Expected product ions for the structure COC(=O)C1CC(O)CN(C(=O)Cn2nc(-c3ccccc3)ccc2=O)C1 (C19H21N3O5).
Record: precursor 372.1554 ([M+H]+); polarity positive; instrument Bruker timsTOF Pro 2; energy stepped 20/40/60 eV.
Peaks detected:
128.0628 4
129.0577 3
129.0701 3
130.0658 10
140.0506 2
142.0658 3
142.0866 4
157.0736 22
158.0605 5
160.0975 32
185.0718 100
213.0668 69
CCS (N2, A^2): 186.1
